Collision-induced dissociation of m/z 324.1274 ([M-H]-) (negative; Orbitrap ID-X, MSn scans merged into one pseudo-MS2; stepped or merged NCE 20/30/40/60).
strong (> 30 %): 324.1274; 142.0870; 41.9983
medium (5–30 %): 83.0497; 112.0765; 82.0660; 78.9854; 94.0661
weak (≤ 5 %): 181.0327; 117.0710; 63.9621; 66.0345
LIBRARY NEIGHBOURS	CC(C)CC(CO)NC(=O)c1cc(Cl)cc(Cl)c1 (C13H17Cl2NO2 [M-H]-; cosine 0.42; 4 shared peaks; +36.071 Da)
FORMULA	C16H23NO4S
FRAGMENTS	142.0870 C7H12NO2-; 83.0497 C5H7O-; 41.9983 CNO-
DIAGNOSTIC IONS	41.9983 = cyanate
SMILES	Cc1ccc(CNC(=O)C2(C(C)C)COC2)cc1S(C)(=O)=O
